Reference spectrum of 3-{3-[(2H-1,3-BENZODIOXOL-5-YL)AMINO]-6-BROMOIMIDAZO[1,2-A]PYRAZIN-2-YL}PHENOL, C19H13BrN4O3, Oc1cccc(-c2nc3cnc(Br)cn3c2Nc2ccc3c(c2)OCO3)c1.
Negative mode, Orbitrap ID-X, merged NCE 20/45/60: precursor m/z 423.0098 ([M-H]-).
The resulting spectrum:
           #          m/z    intensity        label
---------------------------------------------------
           1      78.9182          100          Br-
           2      93.0339            5       C6H5O-
           3     118.0292            3      C7H4NO-
           4     121.0289            4      C7H5O2-
           5     196.0509            4
           6     224.0460            2
           7     287.9774            3  C12H7BrN3O-
           8     288.0774            3
           9     314.0806            8  C18H10N4O2-
          10     315.0887            6  C18H11N4O2-
          11     343.0831            3  C19H11N4O3-
          12     394.0076            3 C18H11BrN4O2-
          13     423.0098           46 C19H12BrN4O3-
